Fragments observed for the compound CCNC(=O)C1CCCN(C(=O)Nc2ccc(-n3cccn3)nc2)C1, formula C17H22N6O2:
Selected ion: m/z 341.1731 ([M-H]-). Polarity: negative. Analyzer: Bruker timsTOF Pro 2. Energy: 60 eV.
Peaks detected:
86.0612 100
155.1192 63
112.0759 7
159.0681 4
Ion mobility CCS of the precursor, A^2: 197.1
